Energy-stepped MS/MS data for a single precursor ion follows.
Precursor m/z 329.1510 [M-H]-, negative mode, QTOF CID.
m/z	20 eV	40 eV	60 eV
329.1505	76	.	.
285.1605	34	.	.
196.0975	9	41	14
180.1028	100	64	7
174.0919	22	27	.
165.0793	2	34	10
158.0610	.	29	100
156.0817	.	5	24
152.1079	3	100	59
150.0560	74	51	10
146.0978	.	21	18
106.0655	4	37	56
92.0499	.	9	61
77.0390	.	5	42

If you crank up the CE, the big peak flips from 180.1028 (C10H14NO2-) to 158.0610 (C10H8NO-).
1. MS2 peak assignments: 285.1605 C17H21N2O2-, 196.0975 C10H14NO3-, 180.1028 C10H14NO2-, 174.0919 C11H12NO-, 165.0793 C9H11NO2-, 158.0610 C10H8NO-, 156.0817 C11H10N-, 152.1079 C9H14NO-
2. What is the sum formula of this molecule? C18H22N2O4
3. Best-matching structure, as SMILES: O=C(O)CN(C(=O)C1CC(=O)N(C2CCCC2)C1)c1ccccc1
